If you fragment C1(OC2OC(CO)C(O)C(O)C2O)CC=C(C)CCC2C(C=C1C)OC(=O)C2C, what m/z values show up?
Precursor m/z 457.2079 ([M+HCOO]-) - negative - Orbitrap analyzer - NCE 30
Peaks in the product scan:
44.998: 100 = CHO2-
411.200: 6
